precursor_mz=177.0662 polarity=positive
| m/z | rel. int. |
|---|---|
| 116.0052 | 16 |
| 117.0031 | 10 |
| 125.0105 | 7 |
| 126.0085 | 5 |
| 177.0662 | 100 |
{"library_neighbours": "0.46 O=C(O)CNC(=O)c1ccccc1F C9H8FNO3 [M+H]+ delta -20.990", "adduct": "[M+H]+", "formula": "C9H8N2O2", "instrument": "Orbitrap ID-X", "collision_energy": "NCE 20%"}
